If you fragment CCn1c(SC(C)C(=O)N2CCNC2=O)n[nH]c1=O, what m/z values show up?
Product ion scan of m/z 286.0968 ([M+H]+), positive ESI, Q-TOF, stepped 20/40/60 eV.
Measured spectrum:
-----
    141.067|1.00 C6H9N2O2+
    87.056|0.55 C3H7N2O+
    200.049|0.48 C7H10N3O2S+
    99.056|0.19 C4H7N2O+
    172.054|0.15 C6H10N3OS+
    286.097|0.08 C10H16N5O3S+
    85.040|0.06 C3H5N2O+
    88.022|0.03 C3H6NS+
    144.023|0.03 C4H6N3OS+
-----
CCS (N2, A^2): 162.3
